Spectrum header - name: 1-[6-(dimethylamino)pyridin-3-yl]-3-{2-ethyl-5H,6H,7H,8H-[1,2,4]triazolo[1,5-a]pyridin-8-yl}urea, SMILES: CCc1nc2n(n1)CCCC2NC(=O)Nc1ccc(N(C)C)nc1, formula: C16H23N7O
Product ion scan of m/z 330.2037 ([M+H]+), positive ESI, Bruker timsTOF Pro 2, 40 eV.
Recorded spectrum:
strong (>30%): 150.1034 164.0826
medium (5-30%): 121.0401 138.1032 149.0589
weak (<5%): 68.0497 83.0606 95.0607 123.0791 136.0871 162.0664 167.1296 193.1086
Ion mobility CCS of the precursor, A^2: 184.6
